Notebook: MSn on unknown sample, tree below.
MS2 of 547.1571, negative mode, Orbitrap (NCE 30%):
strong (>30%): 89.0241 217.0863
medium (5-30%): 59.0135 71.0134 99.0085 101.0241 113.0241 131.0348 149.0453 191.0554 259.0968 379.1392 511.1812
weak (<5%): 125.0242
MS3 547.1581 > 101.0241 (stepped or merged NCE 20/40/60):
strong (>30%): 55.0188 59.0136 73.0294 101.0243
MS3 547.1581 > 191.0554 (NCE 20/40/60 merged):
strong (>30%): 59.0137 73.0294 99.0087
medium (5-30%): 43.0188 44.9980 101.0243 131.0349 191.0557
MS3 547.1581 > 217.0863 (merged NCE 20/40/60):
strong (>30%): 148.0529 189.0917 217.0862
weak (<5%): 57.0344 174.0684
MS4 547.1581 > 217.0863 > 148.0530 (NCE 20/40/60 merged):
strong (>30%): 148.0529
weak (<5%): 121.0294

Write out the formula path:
C24H32ClO12- -(C20H27ClO9)-> C4H5O3-
C24H32ClO12- -(C17H21ClO6)-> C7H11O6-
C24H32ClO12- -(C11H19ClO9)-> C13H13O3- -(C4H5O)-> C9H8O2-
Ion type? [M+Cl]-
Molecular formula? C24H32O12
Assign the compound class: Organooxygen compounds / Carbohydrates and carbohydrate conjugates
Tentative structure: C=C(COC1OC(COC2OCC(O)(CO)C2O)C(O)C(O)C1O)C1Cc2cc(C(C)=O)ccc2O1
